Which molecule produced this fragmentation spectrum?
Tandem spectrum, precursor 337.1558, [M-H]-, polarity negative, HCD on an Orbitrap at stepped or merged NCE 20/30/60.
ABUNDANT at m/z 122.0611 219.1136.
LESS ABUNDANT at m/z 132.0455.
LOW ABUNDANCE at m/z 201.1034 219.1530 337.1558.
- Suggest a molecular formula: C20H22N2O3
- Best-matching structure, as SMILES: Cc1ccc(NC(=O)C2CCCN2C(=O)Cc2ccccc2)c(O)c1
